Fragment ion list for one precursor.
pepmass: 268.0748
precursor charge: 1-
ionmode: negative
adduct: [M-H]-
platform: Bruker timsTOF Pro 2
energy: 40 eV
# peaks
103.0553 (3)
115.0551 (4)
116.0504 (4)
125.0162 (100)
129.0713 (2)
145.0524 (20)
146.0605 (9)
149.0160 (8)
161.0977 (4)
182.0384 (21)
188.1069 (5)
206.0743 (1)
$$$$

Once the [M-H]- adduct is accounted for, M = 268.0748 + 1.0073 = 269.0821 Da.
Taking C13H16ClNO3 from the 24 candidates at 10 ppm (+0.8 ppm error, RDBE 6).
Interpretation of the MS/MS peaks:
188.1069 C12H14NO-, loss of CHClO2
182.0384 C9H9ClNO-, loss of C4H6O2
161.0977 C11H13O-, loss of C2H2ClNO2
146.0605 C9H8NO-, loss of C4H7ClO2
145.0524 C9H7NO-, loss of C4H8ClO2
125.0162 C7H6Cl-, loss of C6H9NO3
Portions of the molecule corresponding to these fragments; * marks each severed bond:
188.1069 *CN(CCC)C(=O)c1ccc(*)c(C)c1
125.0162 *c1ccc(Cl)c(C)c1
What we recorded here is 2-[1-(4-chloro-3-methylphenyl)-N-propylformamido]acetic acid, with formula C13H16ClNO3 and SMILES CCCN(CC(=O)O)C(=O)c1ccc(Cl)c(C)c1.
